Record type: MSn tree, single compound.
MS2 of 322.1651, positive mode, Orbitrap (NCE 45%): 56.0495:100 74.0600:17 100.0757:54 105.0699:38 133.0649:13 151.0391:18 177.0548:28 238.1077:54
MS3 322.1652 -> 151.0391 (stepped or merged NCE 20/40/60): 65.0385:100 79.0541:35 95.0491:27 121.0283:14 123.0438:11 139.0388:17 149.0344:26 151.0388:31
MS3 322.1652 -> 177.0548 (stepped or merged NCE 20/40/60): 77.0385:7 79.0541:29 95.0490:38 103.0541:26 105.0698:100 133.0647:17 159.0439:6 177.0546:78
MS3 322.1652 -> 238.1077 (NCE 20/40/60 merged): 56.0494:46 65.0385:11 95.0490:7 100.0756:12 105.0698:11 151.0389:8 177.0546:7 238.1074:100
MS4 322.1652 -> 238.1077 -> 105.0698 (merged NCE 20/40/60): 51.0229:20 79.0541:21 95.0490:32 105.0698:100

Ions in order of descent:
C17H24NO5+ -(C9H17NO2)-> C8H7O3+
C17H24NO5+ -(C7H15NO2)-> C10H9O3+
C17H24NO5+ -(C5H8O)-> C12H16NO4+ -(C4H7NO4)-> C8H9+
Ionization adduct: [M+H]+. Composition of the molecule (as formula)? C17H23NO5. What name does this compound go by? 4-(2-hydroxy-3-{8-oxa-5-azaspiro[3.5]nonan-5-yl}propoxy)benzoic acid. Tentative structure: O=C(O)c1ccc(OCC(O)CN2CCOCC23CCC3)cc1.
